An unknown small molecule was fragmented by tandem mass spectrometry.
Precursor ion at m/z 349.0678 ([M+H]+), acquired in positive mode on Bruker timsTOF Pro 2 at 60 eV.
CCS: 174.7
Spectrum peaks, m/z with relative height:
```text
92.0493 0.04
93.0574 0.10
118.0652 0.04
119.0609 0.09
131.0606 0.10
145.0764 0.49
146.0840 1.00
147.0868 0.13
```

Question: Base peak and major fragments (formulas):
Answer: 146.0840 C9H10N2+; 145.0764 C9H9N2+; 131.0606 C8H7N2+; 119.0609 C7H7N2+
Question: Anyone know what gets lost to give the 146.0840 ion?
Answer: C7H7O3S2
Question: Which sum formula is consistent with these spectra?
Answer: C16H16N2O3S2
Question: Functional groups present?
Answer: benzene ring, pyridine, imidazole
Question: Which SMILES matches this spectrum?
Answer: Cc1cccn2cc(CS(=O)c3ccccc3S(C)(=O)=O)nc12
Question: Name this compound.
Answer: 2-[(2-methanesulfonylbenzenesulfinyl)methyl]-8-methylimidazo[1,2-a]pyridine
